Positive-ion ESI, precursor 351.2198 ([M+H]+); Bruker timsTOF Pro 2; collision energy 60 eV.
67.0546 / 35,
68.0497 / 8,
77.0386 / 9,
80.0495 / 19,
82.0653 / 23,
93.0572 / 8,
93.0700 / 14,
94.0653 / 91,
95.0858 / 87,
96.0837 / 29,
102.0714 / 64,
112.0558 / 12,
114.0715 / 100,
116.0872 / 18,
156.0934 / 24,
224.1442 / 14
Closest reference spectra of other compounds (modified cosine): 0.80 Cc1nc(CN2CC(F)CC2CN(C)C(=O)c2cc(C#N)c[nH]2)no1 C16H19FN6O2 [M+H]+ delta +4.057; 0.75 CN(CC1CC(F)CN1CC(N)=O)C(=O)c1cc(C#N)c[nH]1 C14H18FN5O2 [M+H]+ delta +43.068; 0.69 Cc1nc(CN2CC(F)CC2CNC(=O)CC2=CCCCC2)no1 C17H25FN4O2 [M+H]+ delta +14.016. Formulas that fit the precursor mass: C18H27FN4O2 (+2.1 ppm), C18H30N4OS (-4.3 ppm), C15H31FN4O2S (-7.6 ppm), C13H25F3N8 (-8.3 ppm), C17H35ClN2OS (-9.5 ppm); 30 CHNOPSFCl formulas within 10 ppm. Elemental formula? C18H27FN4O2. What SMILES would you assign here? Cc1nc(CN2CC(F)CC2CN(C)C(=O)CC2=CCCCC2)no1.
